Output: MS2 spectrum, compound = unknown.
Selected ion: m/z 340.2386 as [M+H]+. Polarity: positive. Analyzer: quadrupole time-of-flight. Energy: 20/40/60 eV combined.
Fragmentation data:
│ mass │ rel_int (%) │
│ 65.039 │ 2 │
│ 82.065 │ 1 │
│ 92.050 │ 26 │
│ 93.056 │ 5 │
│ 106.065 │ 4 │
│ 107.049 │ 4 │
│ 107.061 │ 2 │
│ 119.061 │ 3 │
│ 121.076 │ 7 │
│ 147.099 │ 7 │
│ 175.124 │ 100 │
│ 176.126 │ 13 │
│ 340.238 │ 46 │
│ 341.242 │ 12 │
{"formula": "C21H29N3O", "smiles": "CC(CCc1ccc(O)cc1)NC1CCN(Cc2ccncc2)CC1"}
